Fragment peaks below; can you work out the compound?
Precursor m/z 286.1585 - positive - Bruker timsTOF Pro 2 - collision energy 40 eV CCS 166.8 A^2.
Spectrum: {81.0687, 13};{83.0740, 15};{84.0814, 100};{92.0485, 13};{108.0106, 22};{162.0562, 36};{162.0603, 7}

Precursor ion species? [M+H]+. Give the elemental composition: C13H23N3O2S. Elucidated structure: CS(=O)(=O)N1CCC(NC2CCCC(C#N)C2)CC1.
